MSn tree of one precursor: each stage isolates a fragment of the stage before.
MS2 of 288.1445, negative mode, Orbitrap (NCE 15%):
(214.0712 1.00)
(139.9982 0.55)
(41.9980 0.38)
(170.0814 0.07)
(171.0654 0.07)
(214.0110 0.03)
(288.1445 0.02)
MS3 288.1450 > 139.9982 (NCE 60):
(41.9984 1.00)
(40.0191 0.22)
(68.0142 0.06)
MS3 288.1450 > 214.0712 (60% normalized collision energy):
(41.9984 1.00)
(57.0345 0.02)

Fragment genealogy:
C13H22NO6- -(C8H20O2)-> C5H2NO4-
C13H22NO6- -(C4H10O)-> C9H12NO5-
ADDUCT	[M-H]-
FORMULA	C13H23NO6
CLASS	Organic acids and derivatives > Carboxylic acids and derivatives
NAME	Boc-d-asp-otbu
SMILES	CC(C)(C)OC(=O)NC(CC(=O)O)C(=O)OC(C)(C)C
